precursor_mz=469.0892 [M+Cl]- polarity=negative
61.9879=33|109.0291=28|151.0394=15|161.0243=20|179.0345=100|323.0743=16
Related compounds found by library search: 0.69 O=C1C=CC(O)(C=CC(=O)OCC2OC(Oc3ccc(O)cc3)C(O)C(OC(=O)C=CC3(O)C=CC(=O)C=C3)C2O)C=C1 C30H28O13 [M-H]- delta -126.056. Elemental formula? C21H22O10. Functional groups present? ester, ketone, phenol, alcohol, glycoside, benzene ring. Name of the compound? Robustaside D. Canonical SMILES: O=C1C=CC(O)(C=CC(=O)OCC2OC(Oc3ccc(O)cc3)C(O)C(O)C2O)C=C1. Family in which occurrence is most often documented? Proteaceae. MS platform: Orbitrap ID-X. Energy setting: 30% (normalized).
